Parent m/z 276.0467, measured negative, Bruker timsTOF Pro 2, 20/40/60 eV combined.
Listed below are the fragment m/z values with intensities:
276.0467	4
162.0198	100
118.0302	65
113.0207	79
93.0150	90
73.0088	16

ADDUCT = [M-H]-
NEUTRAL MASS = 277.0550
PRECURSOR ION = C14H8F2NO3-
FORMULA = C14H9F2NO3
RDBE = 10
GROUPS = carboxylic acid; amide; benzene ring; aryl fluoride
NAME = 4-(2,6-difluorobenzamido)benzoic acid
SMILES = O=C(O)c1ccc(NC(=O)c2c(F)cccc2F)cc1
